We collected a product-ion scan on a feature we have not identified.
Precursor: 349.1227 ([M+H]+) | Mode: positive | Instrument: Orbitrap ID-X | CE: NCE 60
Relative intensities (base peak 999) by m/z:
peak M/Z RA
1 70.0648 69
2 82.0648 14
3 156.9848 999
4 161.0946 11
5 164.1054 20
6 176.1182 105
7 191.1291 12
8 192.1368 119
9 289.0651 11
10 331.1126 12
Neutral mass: 348.1153. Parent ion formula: C17H19ClFN4O+. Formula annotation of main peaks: 192.1368 C10H16N4+, 176.1182 C10H14N3+, 156.9848 C7H3ClFO+, 70.0648 C4H8N+. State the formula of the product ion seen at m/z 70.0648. C4H8N+. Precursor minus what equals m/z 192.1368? C7H3ClFO. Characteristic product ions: 70.0648 = pyrrolinium (proline/pyrrolidine immonium). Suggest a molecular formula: C17H18ClFN4O. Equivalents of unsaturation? 10. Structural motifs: amide, aniline nitrogen, benzene ring, pyrrolidine, pyrimidine, aryl fluoride, aryl chloride. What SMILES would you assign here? Cc1cc(CNC(=O)c2ccc(F)cc2Cl)nc(N2CCCC2)n1.
